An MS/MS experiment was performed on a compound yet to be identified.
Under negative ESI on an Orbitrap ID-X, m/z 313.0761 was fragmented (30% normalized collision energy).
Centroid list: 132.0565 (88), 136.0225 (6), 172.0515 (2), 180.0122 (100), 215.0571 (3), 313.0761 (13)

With [M-H]- as the ion type, we get M = 313.0761 + 1.0073 = 314.0834.
Q: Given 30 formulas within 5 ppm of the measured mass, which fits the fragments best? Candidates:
C7H15F5N4O2S -0.7 ppm, 53%
C15H14N4O2S -1.2 ppm, 100%
C7H16ClFN8OS -2.1 ppm, 56%
C12H15FN4O3S -4.8 ppm, 100%
Fragment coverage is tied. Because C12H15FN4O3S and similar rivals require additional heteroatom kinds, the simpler C15H14N4O2S is chosen (-1.2 ppm; RDBE 11).
Annotated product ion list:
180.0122 C8H6NO2S-, loss of C7H7N3
136.0225 C7H6NS-, loss of C8H7N3O2
132.0565 C7H6N3-, loss of C8H7NO2S
Assign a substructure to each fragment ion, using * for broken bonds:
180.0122 *C(=O)CNC(=O)c1sccc1C
132.0565 *Nc1nc2ccccc2[nH]1
Conclusion: N-(1H-1,3-BENZODIAZOL-2-YL)-2-[(3-METHYLTHIOPHEN-2-YL)FORMAMIDO]ACETAMIDE, C15H14N4O2S, c1(C(=O)NCC(=O)Nc2nc3ccccc3[nH]2)sccc1C.
Remember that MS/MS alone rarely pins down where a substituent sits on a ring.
